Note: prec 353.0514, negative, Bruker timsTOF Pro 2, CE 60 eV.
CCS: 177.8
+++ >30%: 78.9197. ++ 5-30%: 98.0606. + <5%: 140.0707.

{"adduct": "[M-H]-", "formula": "C15H19BrN2O3", "fragments": "98.0606 C5H8NO-, 78.9197 Br-", "diagnostic_ions": "78.9197 = bromide", "smiles": "CC(=O)N1CCCC(O)(C(=O)NCc2cccc(Br)c2)C1"}
